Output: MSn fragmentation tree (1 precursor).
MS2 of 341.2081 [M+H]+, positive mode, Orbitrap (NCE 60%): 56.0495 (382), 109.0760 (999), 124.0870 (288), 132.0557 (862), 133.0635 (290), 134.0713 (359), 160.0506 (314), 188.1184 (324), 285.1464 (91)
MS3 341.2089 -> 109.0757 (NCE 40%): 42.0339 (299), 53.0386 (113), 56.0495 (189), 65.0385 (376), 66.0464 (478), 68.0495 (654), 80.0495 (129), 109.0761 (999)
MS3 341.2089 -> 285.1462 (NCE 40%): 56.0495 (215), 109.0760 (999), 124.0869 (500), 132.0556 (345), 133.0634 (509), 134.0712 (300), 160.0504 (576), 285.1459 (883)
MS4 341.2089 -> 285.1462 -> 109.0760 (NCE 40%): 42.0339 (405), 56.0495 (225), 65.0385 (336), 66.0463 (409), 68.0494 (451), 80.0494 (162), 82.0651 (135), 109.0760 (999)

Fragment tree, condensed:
C18H25N6O+ -(C12H16N4O)-> C6H9N2+
C18H25N6O+ -(C4H8)-> C14H17N6O+ -(C8H8N4O)-> C6H9N2+
Formula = C18H24N6O
Smiles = CCC(C)n1ncc2c(C(=O)Nc3c(C)nn(C)c3C)cc(C)nc21
